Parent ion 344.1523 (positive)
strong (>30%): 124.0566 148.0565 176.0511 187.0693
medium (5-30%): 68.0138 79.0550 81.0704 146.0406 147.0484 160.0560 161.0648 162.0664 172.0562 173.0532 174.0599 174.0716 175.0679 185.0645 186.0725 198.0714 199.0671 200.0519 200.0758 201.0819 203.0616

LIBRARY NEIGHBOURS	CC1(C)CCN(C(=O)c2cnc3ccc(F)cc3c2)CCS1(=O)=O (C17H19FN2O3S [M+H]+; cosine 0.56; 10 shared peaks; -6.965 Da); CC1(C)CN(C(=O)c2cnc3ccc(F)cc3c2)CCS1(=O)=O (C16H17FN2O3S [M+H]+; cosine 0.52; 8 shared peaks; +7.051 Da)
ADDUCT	[M+H]+
FORMULA	C17H18FN5O2
PRECURSOR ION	C17H19FN5O2+
FRAGMENTS	176.0511 C10H7FNO+, 148.0565 C9H7FN+, 124.0566 C7H7FN+
GROUPS	amide; benzene ring; aryl fluoride
SMILES	NC(=O)Cn1cc(C(=O)N2CC3(CCCC3)c3c(F)cccc32)nn1
INSTRUMENT	Bruker timsTOF Pro 2
COLLISION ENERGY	60 eV
CCS	179.7
